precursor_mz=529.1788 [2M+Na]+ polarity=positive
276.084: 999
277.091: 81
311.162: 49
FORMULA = C12H15NO5
PRECURSOR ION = C24H30N2NaO10+
FRAGMENTS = 276.084 C12H15NNaO5+
INSTRUMENT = Bruker timsTOF Pro 2
COLLISION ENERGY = 40 eV
CCS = 212.9
